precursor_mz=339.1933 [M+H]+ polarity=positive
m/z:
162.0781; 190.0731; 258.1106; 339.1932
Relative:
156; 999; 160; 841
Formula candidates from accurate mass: C20H25F3O (+0.8 ppm), C18H22N6O (+1.5 ppm), C18H30N2S2 (+2.9 ppm), C13H22F4N6 (+5.4 ppm), C16H32Cl2N2O (-9.3 ppm); 36 CHNOPSFCl formulas within 10 ppm
State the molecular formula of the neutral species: C18H22N6O
Annotated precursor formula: C18H23N6O+
What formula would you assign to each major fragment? 190.0731 C8H8N5O+; 162.0781 C7H8N5+
Please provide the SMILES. CCC(CNC(=O)CN(C)c1ncnc2nc[nH]c12)c1ccccc1
Which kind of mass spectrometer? Bruker timsTOF Pro 2
Which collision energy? 20 eV
CCS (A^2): 180.2
